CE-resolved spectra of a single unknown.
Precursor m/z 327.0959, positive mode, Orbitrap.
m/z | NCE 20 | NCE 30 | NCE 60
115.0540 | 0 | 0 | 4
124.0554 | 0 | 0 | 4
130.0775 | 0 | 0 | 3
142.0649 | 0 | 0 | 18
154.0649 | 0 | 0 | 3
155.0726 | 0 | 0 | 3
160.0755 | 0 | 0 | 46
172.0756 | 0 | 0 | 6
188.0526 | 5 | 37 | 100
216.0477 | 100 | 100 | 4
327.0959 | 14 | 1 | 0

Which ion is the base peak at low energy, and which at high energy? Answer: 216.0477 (C12H10NOS+) and 188.0526 (C11H10NS+), respectively.
Adduct: [M+H]+
Fragments: 216.0477 C12H10NOS+, 188.0526 C11H10NS+, 142.0649 C10H8N+
Formula: C18H15FN2OS
Smiles: Cc1cc(SCC(=O)Nc2ccccc2F)nc2ccccc12
